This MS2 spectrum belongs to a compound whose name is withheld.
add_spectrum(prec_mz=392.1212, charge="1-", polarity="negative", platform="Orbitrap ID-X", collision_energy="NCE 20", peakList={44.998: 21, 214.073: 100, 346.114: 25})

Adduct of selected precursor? [M+HCOO]-
Molecular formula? C15H17N5O5
Natural-product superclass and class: Alkaloids > Pseudoalkaloids > Purine alkaloids
Name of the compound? Kinetin riboside
Molecular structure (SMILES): c12ncn(C3OC(CO)C(O)C3O)c1ncnc2NCc1ccco1
source_family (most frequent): Arecaceae
